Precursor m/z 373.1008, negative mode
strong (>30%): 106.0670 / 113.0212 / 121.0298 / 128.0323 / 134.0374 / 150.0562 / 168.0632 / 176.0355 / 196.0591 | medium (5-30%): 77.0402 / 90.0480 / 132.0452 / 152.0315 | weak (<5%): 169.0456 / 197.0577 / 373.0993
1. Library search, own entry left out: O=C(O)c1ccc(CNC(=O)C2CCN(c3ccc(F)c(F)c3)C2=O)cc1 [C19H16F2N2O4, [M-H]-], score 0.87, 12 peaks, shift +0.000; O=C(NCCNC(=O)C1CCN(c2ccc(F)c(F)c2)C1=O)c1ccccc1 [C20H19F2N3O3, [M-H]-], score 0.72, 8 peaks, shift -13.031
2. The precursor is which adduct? [M-H]-
3. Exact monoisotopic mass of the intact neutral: 374.1078
4. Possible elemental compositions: C13H24ClFN2O5S (+0.6 ppm), C19H16F2N2O4 (+0.7 ppm), C13H21ClF6O3 (-0.7 ppm), C12H13F3N8O3 (+4.8 ppm), C17H18N4O4S (+8.6 ppm); 136 CHNOPSFCl formulas within 10 ppm
5. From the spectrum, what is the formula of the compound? C19H16F2N2O4
6. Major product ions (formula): 196.0591 C10H8F2NO-, 168.0632 C9H8F2N-, 128.0323 C6H4F2N-
7. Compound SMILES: C1CC(C(=O)NCc2ccc(C(=O)O)cc2)C(=O)N1c1cc(F)cc(F)c1
8. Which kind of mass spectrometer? Bruker timsTOF Pro 2
9. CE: 40 eV
10. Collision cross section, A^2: 191.8
